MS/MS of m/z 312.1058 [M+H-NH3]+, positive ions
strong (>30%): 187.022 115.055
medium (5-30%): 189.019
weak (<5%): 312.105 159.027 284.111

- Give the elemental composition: C18H20N2O2S
- Major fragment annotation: 187.022 C11H7OS+; 159.027 C10H7S+
- Elucidated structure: NC(=O)CN(C(=O)c1cc(-c2ccccc2)cs1)C1CCCC1
- Instrument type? Bruker timsTOF Pro 2
- Collision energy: 20/40/60 eV combined
- Collision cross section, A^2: 174.9
